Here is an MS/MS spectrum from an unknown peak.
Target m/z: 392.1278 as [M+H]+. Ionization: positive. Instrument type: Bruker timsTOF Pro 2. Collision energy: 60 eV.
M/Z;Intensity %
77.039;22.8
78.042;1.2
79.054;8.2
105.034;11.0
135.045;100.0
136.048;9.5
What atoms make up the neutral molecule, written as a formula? C18H21N3O5S. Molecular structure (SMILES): CNS(=O)(=O)c1ccc(CNC(=O)N(C)Cc2ccc3c(c2)OCO3)cc1.
